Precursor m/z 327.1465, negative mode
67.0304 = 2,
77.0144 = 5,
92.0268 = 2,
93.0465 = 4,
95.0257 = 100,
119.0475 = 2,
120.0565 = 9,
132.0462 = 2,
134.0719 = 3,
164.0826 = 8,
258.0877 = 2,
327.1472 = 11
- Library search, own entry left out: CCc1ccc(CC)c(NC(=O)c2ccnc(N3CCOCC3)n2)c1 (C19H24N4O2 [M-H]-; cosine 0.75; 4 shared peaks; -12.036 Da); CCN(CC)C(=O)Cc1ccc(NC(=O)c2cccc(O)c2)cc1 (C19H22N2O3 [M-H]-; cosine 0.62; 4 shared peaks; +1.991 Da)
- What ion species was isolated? [M-H]-
- Molecule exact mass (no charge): 328.1535
- Elemental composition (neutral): C17H20N4O3
- Key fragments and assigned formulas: 164.0826 C8H10N3O-; 120.0565 C6H6N3-; 77.0144 C4HN2-
- Ring/double-bond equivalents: 10
- Moieties: amide, methoxy, benzene ring, morpholine, pyrimidine
- Proposed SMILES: COCc1cccc(NC(=O)c2ccnc(N3CCOCC3)n2)c1
- MS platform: Bruker timsTOF Pro 2
- Collision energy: 40 eV
- Collision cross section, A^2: 189.5
